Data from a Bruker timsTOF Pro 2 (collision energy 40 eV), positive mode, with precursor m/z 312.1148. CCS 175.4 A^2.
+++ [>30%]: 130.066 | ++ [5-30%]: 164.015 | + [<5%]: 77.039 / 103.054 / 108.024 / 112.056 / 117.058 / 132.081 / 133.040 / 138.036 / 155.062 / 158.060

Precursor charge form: [M+H]+. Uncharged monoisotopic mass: 311.1070. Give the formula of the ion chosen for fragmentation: C17H15FN3O2+. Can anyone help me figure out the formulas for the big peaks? 164.015 C8H3FNO2+; 112.056 C6H7FN+. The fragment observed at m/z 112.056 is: C6H7FN+. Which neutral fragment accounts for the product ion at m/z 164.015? C9H12N2. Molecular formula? C17H14FN3O2. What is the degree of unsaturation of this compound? 12. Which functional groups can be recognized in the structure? amide, benzene ring, indole, aryl fluoride. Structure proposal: NC(=O)c1cc(NC(=O)Cc2c[nH]c3ccccc23)ccc1F.
